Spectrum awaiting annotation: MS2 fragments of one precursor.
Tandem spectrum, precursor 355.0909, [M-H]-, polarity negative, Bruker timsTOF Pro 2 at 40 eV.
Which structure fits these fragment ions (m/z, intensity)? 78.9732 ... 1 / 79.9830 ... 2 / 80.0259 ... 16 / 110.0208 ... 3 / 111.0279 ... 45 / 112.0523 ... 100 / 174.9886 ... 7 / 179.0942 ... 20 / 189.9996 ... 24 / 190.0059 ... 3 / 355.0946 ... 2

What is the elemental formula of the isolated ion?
C14H19N4O3S2-
What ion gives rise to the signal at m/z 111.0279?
C6H7S-
Fragment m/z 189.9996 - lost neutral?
C8H11N3O
What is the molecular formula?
C14H20N4O3S2
Give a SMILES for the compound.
COCc1nc2n(n1)CCCC2NS(=O)(=O)c1cc(C)sc1C
